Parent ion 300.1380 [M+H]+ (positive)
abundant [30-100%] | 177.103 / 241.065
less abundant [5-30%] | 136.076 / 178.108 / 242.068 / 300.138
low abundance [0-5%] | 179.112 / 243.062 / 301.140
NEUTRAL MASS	299.1304
FORMULA	C13H21N3O3S
PRECURSOR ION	C13H22N3O3S+
FRAGMENTS	241.065 C10H13N2O3S+; 177.103 C10H13N2O+; 136.076 C8H10NO+
SMILES	CCN(C)S(=O)(=O)N1CCN(c2cccc(O)c2)CC1
INSTRUMENT	Bruker timsTOF Pro 2
COLLISION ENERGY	20 eV
CCS	165.8
